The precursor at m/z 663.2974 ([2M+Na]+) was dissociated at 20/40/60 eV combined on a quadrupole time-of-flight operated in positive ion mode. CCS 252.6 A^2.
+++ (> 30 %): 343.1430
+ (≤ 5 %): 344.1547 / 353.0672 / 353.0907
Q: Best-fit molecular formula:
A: C17H21FN2O3
Q: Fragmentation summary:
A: 343.1430 C17H21FN2NaO3+
